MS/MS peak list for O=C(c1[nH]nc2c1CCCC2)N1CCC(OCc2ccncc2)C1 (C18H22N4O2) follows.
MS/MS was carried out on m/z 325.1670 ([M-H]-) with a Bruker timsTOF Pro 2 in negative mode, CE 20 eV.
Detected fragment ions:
ProductMz = 325.167; 216.114; 108.047; 78.034
norm. int. = 0.30; 1.00; 0.18; 0.06
label = C18H21N4O2-; C12H14N3O-; C6H6NO-; C5H4N-
